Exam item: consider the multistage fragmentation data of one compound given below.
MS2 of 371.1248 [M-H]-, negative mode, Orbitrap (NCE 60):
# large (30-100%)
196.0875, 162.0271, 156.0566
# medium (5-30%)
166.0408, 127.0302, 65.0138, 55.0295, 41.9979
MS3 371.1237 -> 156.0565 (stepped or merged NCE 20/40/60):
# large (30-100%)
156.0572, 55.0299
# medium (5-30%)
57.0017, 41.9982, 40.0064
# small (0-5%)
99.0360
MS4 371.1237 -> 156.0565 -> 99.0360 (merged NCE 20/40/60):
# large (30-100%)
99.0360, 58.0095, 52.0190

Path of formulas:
C15H15F4N6O- -(C6H9F4N3O)-> C9H6N3-
formula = C15H16F4N6O
smiles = C1(CN(C)c2nc(C)c(F)c(=O)[nH]2)CN(c2cc(C(F)(F)F)ncn2)C1
